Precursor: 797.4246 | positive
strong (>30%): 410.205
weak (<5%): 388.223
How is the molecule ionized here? [2M+Na]+
Neutral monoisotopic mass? 387.2158
So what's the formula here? C21H29N3O4
MS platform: Bruker timsTOF Pro 2
Energy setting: 20/40/60 eV combined
Collision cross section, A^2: 275.9
